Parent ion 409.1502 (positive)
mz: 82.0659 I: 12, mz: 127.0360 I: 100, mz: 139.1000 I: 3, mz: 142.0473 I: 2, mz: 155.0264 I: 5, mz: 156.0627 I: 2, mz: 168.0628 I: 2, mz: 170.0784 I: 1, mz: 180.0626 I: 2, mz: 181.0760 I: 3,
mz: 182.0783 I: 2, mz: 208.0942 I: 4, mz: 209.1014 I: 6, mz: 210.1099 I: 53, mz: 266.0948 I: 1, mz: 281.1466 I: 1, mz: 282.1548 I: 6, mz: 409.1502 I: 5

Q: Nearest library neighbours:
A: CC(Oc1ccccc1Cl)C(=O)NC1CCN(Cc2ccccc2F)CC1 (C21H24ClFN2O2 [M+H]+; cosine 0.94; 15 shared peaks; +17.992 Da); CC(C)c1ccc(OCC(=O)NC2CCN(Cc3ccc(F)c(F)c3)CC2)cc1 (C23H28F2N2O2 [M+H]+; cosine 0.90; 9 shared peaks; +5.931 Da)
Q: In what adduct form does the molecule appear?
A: [M+H]+
Q: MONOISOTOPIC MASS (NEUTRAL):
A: 408.1416
Q: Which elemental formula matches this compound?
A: C21H23ClF2N2O2
Q: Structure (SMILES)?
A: CC(Oc1ccccc1Cl)C(=O)NC1CCN(Cc2ccc(F)c(F)c2)CC1
Q: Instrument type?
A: Bruker timsTOF Pro 2
Q: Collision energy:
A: 40 eV
Q: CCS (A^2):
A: 193.4
